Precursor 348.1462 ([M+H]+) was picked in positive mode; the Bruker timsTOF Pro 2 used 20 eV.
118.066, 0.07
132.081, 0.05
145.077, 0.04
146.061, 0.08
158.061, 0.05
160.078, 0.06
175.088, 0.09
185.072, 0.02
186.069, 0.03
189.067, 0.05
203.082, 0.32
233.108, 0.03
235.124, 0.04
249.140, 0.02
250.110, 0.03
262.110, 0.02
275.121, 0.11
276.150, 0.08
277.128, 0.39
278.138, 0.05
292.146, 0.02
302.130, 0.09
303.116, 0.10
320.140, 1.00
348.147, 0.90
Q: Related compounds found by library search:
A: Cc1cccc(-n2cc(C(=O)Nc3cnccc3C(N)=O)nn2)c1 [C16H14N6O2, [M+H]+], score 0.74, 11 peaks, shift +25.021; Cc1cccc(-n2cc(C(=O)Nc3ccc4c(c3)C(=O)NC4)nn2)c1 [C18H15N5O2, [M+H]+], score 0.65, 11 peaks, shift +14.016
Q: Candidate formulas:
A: C16H18FN5O3 (-1.3 ppm), C19H17N5O2 (+2.0 ppm), C15H22FNO7 (+2.6 ppm), C9H23FN5O6P (+5.5 ppm); 64 CHNOPSFCl formulas within 10 ppm
Q: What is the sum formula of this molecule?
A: C19H17N5O2
Q: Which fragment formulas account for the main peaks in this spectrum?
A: 189.067 C10H9N2O2+, 186.069 C10H8N3O+, 158.061 C10H8NO+, 146.061 C9H8NO+, 145.077 C9H9N2+, 132.081 C9H10N+, 118.066 C8H8N+
Q: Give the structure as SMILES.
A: Cc1cccc(-n2cc(C(=O)N3CCNC(=O)c4ccccc43)nn2)c1
